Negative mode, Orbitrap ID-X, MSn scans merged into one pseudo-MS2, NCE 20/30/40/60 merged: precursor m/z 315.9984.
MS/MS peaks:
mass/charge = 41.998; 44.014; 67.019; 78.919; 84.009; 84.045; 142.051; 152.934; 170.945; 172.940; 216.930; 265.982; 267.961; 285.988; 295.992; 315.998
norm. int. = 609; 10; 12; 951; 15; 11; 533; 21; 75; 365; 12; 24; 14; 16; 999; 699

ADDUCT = [M-H]-
FORMULA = C12H13BrFNO3
SMILES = O=C(NC1(CO)CCOC1)c1ccc(Br)cc1F
